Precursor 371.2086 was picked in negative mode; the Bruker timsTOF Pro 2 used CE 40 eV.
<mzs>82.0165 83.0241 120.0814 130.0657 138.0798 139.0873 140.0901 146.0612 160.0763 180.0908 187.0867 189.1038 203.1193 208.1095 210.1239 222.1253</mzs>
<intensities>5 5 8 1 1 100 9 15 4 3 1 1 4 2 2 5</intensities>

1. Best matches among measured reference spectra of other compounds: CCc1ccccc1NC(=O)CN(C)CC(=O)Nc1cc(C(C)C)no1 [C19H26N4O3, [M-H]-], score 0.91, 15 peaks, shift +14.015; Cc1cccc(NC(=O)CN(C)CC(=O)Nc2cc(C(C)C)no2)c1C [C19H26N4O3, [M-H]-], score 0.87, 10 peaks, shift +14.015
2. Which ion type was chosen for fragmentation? [M-H]-
3. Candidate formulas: C20H28N4O3 (-0.7 ppm), C19H36Cl2F2 (-0.9 ppm), C14H34Cl2N6O (-3.3 ppm), C18H27F3N4O (+5.9 ppm), C21H26F2N4 (+8.9 ppm); 50 CHNOPSFCl formulas within 10 ppm
4. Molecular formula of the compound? C20H28N4O3
5. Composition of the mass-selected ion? C20H27N4O3-
6. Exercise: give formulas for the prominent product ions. 146.0612 C9H8NO-, 139.0873 C7H11N2O-, 120.0814 C8H10N-
7. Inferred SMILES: c1(NC(=O)CN(C)CC(=O)Nc2ccccc2CC)cc(C(C)(C)C)no1
